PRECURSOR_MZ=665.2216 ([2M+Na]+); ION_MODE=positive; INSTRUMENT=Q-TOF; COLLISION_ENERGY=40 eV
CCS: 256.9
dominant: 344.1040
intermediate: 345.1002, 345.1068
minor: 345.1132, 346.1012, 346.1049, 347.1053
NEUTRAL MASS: 321.1147
FORMULA: C15H19N3O3S
